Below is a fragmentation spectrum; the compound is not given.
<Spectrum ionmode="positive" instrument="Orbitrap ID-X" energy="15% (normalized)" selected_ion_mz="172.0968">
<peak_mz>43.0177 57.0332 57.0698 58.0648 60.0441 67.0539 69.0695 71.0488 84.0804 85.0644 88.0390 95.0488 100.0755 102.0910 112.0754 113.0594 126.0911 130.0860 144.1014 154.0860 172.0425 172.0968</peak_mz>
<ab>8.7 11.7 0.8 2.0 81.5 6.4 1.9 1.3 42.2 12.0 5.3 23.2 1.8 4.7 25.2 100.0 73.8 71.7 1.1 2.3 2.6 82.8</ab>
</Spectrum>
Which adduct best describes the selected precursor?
[M+H]+
Write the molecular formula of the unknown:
C8H13NO3
Proposed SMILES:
CC(=O)NC(C)(C(=O)O)C1CC1
What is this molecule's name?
2-cyclopropyl-2-acetamidopropanoic acid
